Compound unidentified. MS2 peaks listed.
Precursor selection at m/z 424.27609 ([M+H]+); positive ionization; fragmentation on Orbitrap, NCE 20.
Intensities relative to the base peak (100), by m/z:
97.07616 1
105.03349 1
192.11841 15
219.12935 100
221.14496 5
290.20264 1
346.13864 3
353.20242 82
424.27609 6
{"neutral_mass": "423.2686", "precursor_ion": "C26H35FN3O+", "fragments": "353.20242 C22H26FN2O+, 221.14496 C13H18FN2+, 219.12935 C13H16FN2+, 192.11841 C12H15FN+", "neutral_losses": "C4H9N (pyrrolidine) to 353.20242", "formula": "C26H34FN3O", "rdbe": "11", "groups": "ketone, tertiary amine, benzene ring, piperazine, pyrrolidine, aryl fluoride", "smiles": "CC(CN1CCN(CC(c2ccc(F)cc2)N2CCCC2)CC1)C(=O)c1ccccc1"}
